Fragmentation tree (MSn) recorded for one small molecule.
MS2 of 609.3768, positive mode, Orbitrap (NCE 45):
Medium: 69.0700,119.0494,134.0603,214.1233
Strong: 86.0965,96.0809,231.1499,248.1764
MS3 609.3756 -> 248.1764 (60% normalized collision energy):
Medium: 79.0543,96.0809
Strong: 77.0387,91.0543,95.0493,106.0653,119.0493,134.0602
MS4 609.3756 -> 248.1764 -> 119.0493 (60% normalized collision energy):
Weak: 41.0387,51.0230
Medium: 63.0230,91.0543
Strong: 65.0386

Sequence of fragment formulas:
C33H49N6O5+ -(C19H27N3O4)-> C14H22N3O+ -(C6H15N3)-> C8H7O+
Ion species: [M+H]+. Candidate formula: C33H48N6O5. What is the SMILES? N(Cc1cccc(C(=O)N2CCC(CN)CC2)c1)C(=O)C(NC(=O)C(CC1CCCCC1)NC(=O)c1ccno1)C(C)CC.
